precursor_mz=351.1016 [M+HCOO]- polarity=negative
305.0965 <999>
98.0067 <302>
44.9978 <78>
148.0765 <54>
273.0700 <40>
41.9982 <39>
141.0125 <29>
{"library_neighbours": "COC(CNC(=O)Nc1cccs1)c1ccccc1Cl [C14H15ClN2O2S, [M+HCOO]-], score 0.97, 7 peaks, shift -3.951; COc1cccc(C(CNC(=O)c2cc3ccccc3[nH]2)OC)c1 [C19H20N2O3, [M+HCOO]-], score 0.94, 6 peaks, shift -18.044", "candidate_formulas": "C11H22F3O2PS (+1.2 ppm), C15H18N2O3S (-1.4 ppm), C9H19N6O2PS (+2.0 ppm), C16H19O4P (+4.3 ppm), C10H21F3N2OS2 (-4.4 ppm); 29 CHNOPSFCl formulas within 5 ppm", "formula": "C15H18N2O3S", "neutral_losses": "CH2O2 (formic acid from the adduct) to 305.0965", "smiles": "COc1cccc(C(CNC(=O)Nc2cccs2)OC)c1", "instrument": "Orbitrap ID-X", "collision_energy": "NCE 20"}
